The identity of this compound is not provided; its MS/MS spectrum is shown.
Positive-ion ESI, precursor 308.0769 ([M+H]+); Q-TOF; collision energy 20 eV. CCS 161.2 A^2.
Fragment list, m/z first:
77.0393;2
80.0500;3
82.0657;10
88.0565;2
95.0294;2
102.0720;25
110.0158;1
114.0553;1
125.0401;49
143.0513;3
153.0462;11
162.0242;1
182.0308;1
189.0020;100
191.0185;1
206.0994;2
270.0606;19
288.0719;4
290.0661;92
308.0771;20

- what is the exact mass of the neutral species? 307.0690
- Any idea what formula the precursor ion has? C12H16F2NO4S+
- Propose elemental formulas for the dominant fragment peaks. 290.0661 C12H14F2NO3S+, 189.0020 C7H6FO3S+, 125.0401 C7H6FO+
- Which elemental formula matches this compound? C12H15F2NO4S
- Structure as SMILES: COc1cc(S(=O)(=O)N2CC(F)CC2CO)ccc1F
- Record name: [(2S,4S)-4-fluoro-1-(4-fluoro-3-methoxybenzenesulfonyl)pyrrolidin-2-yl]methanol
